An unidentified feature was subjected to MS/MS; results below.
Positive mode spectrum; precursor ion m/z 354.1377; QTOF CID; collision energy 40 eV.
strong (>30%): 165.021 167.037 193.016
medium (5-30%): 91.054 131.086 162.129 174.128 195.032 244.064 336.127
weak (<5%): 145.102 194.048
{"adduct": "[M+H]+", "diagnostic_ions": "91.054 = benzyl/tropylium", "formula": "C20H20ClN3O", "rdbe": "12", "smiles": "O=c1cc(CN2CCC(Cc3ccccc3)C2)nc2ccc(Cl)cn12", "name": "2-[(3-benzylpyrrolidin-1-yl)methyl]-7-chloro-4H-pyrido[1,2-a]pyrimidin-4-one"}
